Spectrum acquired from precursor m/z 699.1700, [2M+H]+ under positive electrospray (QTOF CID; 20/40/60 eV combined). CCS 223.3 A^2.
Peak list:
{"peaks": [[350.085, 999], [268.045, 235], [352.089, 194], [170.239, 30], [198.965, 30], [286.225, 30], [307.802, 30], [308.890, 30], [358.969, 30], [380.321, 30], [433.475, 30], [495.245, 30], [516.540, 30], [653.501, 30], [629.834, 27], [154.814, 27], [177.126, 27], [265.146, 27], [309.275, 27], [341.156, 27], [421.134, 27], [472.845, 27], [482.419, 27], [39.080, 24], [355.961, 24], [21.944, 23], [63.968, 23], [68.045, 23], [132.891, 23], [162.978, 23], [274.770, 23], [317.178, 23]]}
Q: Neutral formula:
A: C15H13F2N5OS
Q: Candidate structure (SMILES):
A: CC(NC(=O)c1csc(-c2c(F)cccc2F)n1)c1nncn1C
Q: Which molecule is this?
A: 2-(2,6-difluorophenyl)-N-[1-(4-methyl-4H-1,2,4-triazol-3-yl)ethyl]-1,3-thiazole-4-carboxamide
